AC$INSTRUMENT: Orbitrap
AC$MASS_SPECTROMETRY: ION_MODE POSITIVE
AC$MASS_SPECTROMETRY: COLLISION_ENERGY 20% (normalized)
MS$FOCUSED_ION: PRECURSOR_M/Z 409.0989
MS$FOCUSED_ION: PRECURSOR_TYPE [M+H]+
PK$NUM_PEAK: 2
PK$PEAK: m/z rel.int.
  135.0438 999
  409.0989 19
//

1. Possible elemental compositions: C19H21ClN2O4S (+1.4 ppm), C11H17ClN8O7 (+1.8 ppm), C15H20O13 (+3.0 ppm); 114 CHNOPSFCl formulas within 5 ppm
2. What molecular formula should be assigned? C19H21ClN2O4S
3. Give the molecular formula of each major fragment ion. 135.0438 C8H7O2+
4. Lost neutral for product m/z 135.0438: C11H15ClN2O2S
5. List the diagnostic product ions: 135.0438 = methylenedioxybenzyl or methoxybenzoyl
6. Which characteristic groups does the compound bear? tertiary amine, sulfonamide, benzene ring, piperazine, aryl chloride
7. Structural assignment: O=S(=O)(Cc1ccccc1Cl)N1CCN(Cc2ccc3c(c2)OCO3)CC1
